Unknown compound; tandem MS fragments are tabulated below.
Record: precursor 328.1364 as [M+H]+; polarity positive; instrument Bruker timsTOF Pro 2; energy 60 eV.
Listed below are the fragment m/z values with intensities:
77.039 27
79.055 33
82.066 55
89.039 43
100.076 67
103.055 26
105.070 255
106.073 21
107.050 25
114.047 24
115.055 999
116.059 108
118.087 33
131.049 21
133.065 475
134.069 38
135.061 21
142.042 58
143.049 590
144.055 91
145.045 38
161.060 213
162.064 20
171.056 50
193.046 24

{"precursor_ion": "C16H20F2NO4+", "formula": "C16H19F2NO4", "groups": "amide, alcohol, benzene ring, pyrrolidine", "smiles": "O=C(C1CC1c1ccc(OC(F)F)cc1)N1CC(O)CC1CO", "name": "(3S,5S)-1-[(1RS,2RS)-2-[4-(difluoromethoxy)phenyl]cyclopropanecarbonyl]-5-(hydroxymethyl)pyrrolidin-3-ol"}
